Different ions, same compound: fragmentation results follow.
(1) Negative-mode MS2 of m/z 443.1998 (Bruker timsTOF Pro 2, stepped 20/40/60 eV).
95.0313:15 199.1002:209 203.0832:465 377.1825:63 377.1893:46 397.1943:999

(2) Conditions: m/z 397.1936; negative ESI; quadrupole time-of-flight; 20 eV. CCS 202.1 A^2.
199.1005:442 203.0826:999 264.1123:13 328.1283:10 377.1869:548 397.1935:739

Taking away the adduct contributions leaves 398.2016 from 443.1998 as [M+HCOO]-; 398.2009 from 397.1936 as [M-H]-.
Q: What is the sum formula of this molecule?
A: C23H27FN2O3
Q: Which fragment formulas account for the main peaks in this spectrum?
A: from the [M+HCOO]- precursor, 397.1943 C23H26FN2O3-, 203.0832 C11H11N2O2-
Q: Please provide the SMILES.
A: O=C(NC(c1ccccc1F)C1CCCC1)C1CCN(C(=O)c2ccco2)CC1
Q: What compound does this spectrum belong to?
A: N-[cyclopentyl(2-fluorophenyl)methyl]-1-(furan-2-carbonyl)piperidine-4-carboxamide
